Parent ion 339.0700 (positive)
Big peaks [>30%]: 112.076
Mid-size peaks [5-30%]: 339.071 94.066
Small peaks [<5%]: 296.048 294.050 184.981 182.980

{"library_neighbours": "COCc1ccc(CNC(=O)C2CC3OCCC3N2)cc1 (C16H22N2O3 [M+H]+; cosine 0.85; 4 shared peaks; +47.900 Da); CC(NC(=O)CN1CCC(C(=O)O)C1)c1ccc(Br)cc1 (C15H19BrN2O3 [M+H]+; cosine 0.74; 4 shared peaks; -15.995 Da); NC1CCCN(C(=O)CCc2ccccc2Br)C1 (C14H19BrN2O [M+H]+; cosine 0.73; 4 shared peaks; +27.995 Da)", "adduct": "[M+H]+", "formula": "C15H19BrN2O2", "fragments": "112.076 C6H10NO+, 94.066 C6H8N+", "groups": "amide; secondary amine; benzene ring; pyrrolidine; aryl bromide", "smiles": "C12CCOC1CC(C(=O)NCc1cccc(Br)c1C)N2", "instrument": "Bruker timsTOF Pro 2", "collision_energy": "20 eV", "ccs": "174.0"}
